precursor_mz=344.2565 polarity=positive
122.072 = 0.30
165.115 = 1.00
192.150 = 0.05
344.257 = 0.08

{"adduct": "[M+H]+", "formula": "C18H29N7", "smiles": "CN(Cc1nc(C2CC2)n[nH]1)CC1CCCN(C)C1c1cnn(C)c1", "instrument": "Bruker timsTOF Pro 2", "collision_energy": "stepped 20/40/60 eV", "ccs": "183.7"}
